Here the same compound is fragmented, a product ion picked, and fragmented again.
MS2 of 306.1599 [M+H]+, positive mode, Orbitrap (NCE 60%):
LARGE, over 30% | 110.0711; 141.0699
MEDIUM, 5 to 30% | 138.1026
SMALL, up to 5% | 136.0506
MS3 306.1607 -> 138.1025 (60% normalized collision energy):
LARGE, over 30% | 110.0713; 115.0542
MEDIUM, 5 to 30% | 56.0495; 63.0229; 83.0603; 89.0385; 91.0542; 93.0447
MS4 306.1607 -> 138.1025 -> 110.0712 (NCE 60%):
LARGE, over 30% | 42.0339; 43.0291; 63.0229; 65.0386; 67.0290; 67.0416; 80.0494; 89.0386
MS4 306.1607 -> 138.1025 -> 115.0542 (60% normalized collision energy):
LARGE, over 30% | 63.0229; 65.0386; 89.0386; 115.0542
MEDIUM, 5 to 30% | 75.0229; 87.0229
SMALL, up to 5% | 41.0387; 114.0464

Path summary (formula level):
C19H20N3O+ -(C12H8O)-> C7H12N3+ -(C2H4)-> C5H8N3+
{"formula": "C19H19N3O", "smiles": "O=C(Cc1ccc2ccccc2c1)Nc1cc(C2CCC2)[nH]n1", "name": "CDK5 inhibitor 20-223"}
